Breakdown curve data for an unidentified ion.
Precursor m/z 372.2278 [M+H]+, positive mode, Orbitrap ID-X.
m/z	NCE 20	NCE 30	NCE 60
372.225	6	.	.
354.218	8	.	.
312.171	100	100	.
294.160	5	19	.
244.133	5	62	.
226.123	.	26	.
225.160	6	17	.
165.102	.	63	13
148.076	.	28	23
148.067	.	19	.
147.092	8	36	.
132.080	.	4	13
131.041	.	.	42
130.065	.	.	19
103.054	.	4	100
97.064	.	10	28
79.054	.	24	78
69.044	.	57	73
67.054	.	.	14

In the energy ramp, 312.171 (C18H22N3O2+) starts as the base peak and 103.054 (C8H7+) ends as it.
{"fragments": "312.171 C18H22N3O2+, 294.160 C18H20N3O+, 244.133 C15H18NO2+, 226.123 C15H16NO+, 165.102 C9H13N2O+, 148.076 C9H10NO+, 147.092 C9H11N2+, 132.080 C9H10N+", "formula": "C21H29N3O3", "smiles": "CC(C)OCc1ccccc1CC(=O)NC1CC(Cn2cccn2)CC1O"}
